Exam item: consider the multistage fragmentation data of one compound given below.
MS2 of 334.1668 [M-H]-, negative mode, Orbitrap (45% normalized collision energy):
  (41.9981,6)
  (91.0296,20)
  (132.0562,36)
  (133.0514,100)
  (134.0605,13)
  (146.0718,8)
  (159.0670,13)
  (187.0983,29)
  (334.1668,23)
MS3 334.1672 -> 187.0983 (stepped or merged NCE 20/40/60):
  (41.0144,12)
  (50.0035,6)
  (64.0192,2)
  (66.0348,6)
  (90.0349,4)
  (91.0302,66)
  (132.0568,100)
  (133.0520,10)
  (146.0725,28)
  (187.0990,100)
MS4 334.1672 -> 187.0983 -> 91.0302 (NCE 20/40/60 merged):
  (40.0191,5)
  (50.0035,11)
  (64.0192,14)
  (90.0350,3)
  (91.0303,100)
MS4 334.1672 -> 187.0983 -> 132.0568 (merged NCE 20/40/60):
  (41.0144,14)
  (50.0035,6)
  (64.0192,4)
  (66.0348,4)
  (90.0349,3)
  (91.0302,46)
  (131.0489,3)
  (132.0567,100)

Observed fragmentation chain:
C19H20N5O- -(C9H9NO)-> C10H11N4- -(C3H5N)-> C7H6N3-
Give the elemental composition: C19H21N5O
Propose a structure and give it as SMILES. Cc1ccc(C(=O)N2CCC(Nc3ncnn4cccc34)CC2)cc1
Compound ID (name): 1-(4-methylbenzoyl)-N-{pyrrolo[2,1-f][1,2,4]triazin-4-yl}piperidin-4-amine
